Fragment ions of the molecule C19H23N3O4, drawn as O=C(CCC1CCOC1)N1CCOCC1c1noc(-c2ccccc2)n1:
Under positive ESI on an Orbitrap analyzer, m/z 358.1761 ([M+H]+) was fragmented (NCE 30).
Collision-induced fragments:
81.0698 , 12 (C6H9+); 83.0490 , 27 (C5H7O+); 86.0599 , 100 (C4H8NO+);
105.0334 , 4 (C7H5O+); 109.0647 , 8 (C7H9O+); 127.0752 , 13 (C7H11O2+);
147.0915 , 7 (C9H11N2+); 232.1080 , 22 (C12H14N3O2+)
